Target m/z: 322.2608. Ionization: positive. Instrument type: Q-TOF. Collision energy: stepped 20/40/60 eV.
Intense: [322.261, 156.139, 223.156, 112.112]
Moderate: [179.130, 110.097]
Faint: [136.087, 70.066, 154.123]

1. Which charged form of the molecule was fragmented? [M+H]+
2. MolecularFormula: C17H31N5O
3. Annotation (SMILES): C1CCN(CC(O)CN2CCC(C)CC2)CC1Cn1cncn1
